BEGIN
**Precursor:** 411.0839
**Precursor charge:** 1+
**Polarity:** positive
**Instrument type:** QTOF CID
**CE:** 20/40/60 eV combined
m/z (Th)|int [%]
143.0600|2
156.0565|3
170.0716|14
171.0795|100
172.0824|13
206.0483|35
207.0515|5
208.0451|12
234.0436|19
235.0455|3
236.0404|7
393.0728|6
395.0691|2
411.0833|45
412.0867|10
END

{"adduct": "[M+H]+", "neutral_losses": "H2O (water) to 393.0728", "formula": "C18H14ClF3N4O2", "smiles": "Cc1cc(C)n(-c2ccc(Cl)c(C(=O)Nc3ccc(OC(F)(F)F)cc3)n2)n1"}
